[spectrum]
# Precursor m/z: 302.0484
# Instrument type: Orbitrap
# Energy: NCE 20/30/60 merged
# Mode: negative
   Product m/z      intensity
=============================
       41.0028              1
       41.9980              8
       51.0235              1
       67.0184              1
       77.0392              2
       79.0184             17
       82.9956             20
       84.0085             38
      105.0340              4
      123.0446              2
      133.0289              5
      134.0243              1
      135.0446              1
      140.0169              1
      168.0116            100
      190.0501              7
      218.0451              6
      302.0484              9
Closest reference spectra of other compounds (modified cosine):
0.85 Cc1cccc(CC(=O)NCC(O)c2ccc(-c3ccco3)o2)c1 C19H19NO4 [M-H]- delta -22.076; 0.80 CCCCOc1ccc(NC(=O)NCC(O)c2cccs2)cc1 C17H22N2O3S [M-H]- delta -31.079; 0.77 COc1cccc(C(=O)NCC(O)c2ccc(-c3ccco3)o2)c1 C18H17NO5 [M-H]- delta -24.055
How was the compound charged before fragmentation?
[M-H]-
Provide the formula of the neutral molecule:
C15H13NO4S
What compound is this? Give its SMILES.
O=C(NCC(O)c1ccc(-c2ccco2)o1)c1cccs1
